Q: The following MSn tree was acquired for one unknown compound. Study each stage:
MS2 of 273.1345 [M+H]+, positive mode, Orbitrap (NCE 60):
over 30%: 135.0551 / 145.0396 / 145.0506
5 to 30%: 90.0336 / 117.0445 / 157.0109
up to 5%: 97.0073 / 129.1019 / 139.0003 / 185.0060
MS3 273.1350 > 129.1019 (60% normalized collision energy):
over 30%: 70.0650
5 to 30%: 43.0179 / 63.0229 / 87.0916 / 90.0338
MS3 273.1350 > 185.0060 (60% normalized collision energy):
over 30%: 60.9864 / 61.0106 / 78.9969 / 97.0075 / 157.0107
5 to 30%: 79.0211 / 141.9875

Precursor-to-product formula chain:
C14H17N4O2+ -(C8H4N2O)-> C6H13N2O+
Formula: C14H16N4O2
Smiles: CC(=O)NC1CCN(C(=O)c2ccc3nc[nH]c3c2)C1
